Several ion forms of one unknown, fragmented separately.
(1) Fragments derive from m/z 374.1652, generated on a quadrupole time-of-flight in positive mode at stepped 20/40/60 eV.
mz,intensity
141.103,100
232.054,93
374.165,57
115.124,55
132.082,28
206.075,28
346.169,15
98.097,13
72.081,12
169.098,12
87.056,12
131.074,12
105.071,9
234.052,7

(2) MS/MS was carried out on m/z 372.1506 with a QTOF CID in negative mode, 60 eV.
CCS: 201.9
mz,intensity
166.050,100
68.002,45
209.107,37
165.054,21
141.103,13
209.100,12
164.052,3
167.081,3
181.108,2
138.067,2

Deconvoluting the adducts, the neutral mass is 373.1579 from 374.1652 as [M+H]+; 373.1579 from 372.1506 as [M-H]-.
- what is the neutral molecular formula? C18H23N5O2S
- Exercise: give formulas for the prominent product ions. from the [M-H]- precursor, 141.103 C7H13N2O-, 68.002 C2N2O-
- Putative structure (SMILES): Cc1cc(C)cc(-c2nnc(NC(=O)N3CCNC(=O)C3C(C)C)s2)c1
